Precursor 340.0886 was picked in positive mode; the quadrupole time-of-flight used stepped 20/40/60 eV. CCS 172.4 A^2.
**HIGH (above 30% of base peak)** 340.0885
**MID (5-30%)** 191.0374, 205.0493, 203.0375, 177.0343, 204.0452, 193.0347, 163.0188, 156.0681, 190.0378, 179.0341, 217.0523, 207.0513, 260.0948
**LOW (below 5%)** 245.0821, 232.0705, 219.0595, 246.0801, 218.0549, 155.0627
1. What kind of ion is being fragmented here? [M+H]+
2. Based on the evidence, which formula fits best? C15H18ClN3O2S
3. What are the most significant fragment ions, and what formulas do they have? 260.0948 C14H15ClN3+; 217.0523 C12H10ClN2+; 203.0375 C11H8ClN2+; 191.0374 C10H8ClN2+; 156.0681 C10H8N2+
4. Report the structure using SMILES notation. S(C)(=O)(=O)NC1CCCN(c2ccnc3cc(Cl)ccc23)C1
